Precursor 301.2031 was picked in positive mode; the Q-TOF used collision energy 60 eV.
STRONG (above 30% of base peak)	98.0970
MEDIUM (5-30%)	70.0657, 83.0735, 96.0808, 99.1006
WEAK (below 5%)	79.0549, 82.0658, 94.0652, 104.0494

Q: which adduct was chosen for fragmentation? [M+H]+. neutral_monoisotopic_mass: 300.1950. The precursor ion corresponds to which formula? C17H25N4O+. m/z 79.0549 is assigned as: C6H7+. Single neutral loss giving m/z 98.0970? C11H13N3O. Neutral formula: C17H24N4O. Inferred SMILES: CN1CCC(Oc2ccc(CNCc3ncc[nH]3)cc2)CC1. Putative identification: [(1H-imidazol-2-yl)methyl]({4-[(1-methylpiperidin-4-yl)oxy]phenyl}methyl)amine.
